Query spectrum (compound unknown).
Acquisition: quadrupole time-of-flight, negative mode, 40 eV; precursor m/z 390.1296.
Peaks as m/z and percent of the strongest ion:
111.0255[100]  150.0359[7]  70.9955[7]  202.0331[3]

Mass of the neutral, [M-H]- basis: 390.1296 + 1.0073 = 391.1369 Da
There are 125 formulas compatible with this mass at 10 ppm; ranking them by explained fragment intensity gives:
C17H16F3N7O +0.1 ppm, 100%
C19H22FN3O3S +0.7 ppm, 100%
C15H21N9S2 +1.9 ppm, 100%
Explained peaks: C19H22FN3O3S ties C15H21N9S2. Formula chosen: C19H22FN3O3S (+0.7 ppm, RDBE 10).
Can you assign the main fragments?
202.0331 C11H8NOS-, loss of C8H13FN2O2
111.0255 C6H4FO-, loss of C13H17N3O2S
Likely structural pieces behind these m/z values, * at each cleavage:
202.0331 *c1ccc(OCc2nc(C)c(*)s2)cc1
111.0255 *Oc1ccc(F)cc1
Annotation: Cc1nc(COc2ccc(F)cc2)sc1C(=O)NC1CCN(C(C)C)C1=O, C19H22FN3O3S
